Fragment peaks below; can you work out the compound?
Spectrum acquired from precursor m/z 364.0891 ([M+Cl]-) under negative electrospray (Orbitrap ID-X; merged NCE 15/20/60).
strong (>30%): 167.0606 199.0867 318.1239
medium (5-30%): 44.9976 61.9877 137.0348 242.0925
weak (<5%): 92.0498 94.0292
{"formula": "C17H19N3O2S", "smiles": "O=C(NCCc1ccncc1)c1ccc(OC2CCSC2)nc1"}
